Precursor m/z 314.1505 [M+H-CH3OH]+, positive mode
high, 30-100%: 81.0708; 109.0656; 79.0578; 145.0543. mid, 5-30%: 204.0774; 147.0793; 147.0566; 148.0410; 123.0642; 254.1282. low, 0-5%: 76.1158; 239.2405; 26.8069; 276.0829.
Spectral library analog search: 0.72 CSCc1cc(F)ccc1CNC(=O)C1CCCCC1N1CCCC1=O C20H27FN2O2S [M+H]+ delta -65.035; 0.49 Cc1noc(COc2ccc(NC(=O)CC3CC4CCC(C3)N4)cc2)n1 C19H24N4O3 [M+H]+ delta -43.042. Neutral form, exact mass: 345.1689. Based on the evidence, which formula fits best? C18H23N3O4. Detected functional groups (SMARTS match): amide; methoxy; benzene ring. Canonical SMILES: COC1(C(=O)Nc2ccc(OCc3noc(C)n3)cc2)CCCCC1. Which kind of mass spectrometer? Bruker timsTOF Pro 2. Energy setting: 40 eV. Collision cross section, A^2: 181.6.
